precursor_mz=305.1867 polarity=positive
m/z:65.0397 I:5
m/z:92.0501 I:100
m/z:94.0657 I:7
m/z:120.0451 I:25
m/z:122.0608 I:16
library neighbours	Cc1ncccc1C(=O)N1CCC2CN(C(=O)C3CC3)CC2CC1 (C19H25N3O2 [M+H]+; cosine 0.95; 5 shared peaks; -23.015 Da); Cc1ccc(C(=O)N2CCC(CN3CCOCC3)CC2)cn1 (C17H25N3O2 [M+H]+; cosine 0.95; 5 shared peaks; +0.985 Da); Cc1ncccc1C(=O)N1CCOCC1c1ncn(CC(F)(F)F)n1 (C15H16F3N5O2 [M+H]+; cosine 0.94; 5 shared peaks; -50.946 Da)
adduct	[M+H]+
neutral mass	304.1787
formula	C17H24N2O3
precursor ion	C17H25N2O3+
fragments	122.0608 C7H8NO+; 120.0451 C7H6NO+; 94.0657 C6H8N+; 92.0501 C6H6N+; 65.0397 C5H5+
groups	amide, pyridine, piperidine
name	2-methyl-3-{4-[(oxolan-3-yl)methoxy]piperidine-1-carbonyl}pyridine
smiles	Cc1ncccc1C(=O)N1CCC(OCC2CCOC2)CC1
instrument	Bruker timsTOF Pro 2
collision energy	60 eV
ccs	173.5
